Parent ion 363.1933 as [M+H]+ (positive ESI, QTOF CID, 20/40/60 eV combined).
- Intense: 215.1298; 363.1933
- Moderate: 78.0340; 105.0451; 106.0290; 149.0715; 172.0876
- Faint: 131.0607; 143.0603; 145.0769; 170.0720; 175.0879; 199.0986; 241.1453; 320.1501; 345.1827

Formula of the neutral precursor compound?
C20H22N6O
Top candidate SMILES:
CN(C)c1nc(N2CCN(C(=O)c3ccccn3)CC2)nc2ccccc12
